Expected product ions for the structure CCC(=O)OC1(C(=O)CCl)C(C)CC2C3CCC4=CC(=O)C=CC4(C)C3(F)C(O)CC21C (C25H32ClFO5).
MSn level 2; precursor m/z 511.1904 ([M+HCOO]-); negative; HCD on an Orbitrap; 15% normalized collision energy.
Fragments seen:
#Peak m/z,norm. int.,annotation
511.1888,100,
465.1832,52,C25H31ClFO5-
429.2067,35,C25H30FO5-
44.9977,30,CHO2-
445.1771,11,C25H30ClO5-
